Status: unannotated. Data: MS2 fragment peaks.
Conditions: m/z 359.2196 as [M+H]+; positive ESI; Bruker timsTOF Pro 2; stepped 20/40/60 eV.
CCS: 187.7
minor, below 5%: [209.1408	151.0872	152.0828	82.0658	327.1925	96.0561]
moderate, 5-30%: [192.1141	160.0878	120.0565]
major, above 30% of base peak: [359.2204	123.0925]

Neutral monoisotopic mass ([M+H]+): 359.2196 - 1.0073 = 358.2123 Da
Mass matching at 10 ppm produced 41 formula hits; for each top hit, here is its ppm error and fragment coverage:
C15H27FN6O3 -1.5 ppm, 100%
C18H26N6O2 +1.7 ppm, 100%
C16H31N4O3P -2.9 ppm, 100%
C18H31FN2O2S +9.2 ppm, 100%
Coverage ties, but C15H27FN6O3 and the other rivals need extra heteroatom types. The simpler C18H26N6O2 is right (+1.7 ppm; RDBE 9).
Fragment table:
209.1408 C10H17N4O+, loss of C8H10N2O
192.1141 C10H14N3O+, loss of C8H13N3O
160.0878 C9H10N3+, loss of C9H17N3O2
123.0925 C7H11N2+, loss of C11H16N4O2
120.0565 C6H6N3+, loss of C12H21N3O2
Putative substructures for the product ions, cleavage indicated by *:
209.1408 *NCC1CC(OC)CN1c1ccncn1
192.1141 *CC1CC(OC)CN1c1ccncn1
160.0878 *CC1CC(*)CN1c1ccncn1
123.0925 *Cc1c(C)nn(C)c1C
Confirmed: COC1CC(CNC(=O)Cc2c(C)nn(C)c2C)N(c2ccncn2)C1 (C18H26N6O2).
